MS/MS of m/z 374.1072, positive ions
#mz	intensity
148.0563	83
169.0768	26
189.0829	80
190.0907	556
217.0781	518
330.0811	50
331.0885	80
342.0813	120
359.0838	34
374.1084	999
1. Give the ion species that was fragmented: [M+H]+
2. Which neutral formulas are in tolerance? C12H17ClFN9S (-0.3 ppm), C19H17ClFN3O2 (+1.6 ppm), C19H20ClN3OS (-4.4 ppm), C14H26Cl2NO4P (+6.1 ppm); 117 CHNOPSFCl formulas within 10 ppm
3. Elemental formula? C19H17ClFN3O2
4. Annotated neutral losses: CH3 (a methyl radical) to 359.0838; CH4O (methanol) to 342.0813
5. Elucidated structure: COc1ccc(Cl)cc1NC(=O)c1ccc(-n2nc(C)cc2C)c(F)c1
6. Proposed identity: N-(5-chloro-2-methoxyphenyl)-4-(3,5-dimethyl-1H-pyrazol-1-yl)-3-fluorobenzamide
7. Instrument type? Bruker timsTOF Pro 2
8. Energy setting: stepped 20/40/60 eV
9. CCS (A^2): 196.5
